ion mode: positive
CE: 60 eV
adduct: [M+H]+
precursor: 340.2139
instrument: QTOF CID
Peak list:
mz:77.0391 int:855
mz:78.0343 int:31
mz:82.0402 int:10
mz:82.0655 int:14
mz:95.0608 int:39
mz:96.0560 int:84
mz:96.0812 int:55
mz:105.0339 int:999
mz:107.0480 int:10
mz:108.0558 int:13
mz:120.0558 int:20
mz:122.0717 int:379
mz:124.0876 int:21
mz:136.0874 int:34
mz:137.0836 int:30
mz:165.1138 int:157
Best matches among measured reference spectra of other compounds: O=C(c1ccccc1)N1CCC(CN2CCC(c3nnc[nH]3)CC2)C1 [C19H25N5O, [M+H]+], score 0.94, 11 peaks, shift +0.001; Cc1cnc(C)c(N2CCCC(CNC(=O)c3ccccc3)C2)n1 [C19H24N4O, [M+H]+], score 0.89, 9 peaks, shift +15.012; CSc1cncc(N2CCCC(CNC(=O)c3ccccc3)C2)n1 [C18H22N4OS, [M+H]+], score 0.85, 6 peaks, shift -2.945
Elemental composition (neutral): C19H25N5O
Assign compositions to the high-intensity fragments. 165.1138 C8H13N4+; 136.0874 C7H10N3+; 122.0717 C6H8N3+; 105.0339 C7H5O+; 96.0812 C6H10N+; 96.0560 C4H6N3+; 95.0608 C5H7N2+; 77.0391 C6H5+
Diagnostic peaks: 105.0339 = benzoyl; 77.0391 = phenyl
Double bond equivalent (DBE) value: 10
What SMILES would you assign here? c1ccccc1C(=O)N1CCC(CN2CCCC(c3nnc[nH]3)C2)C1
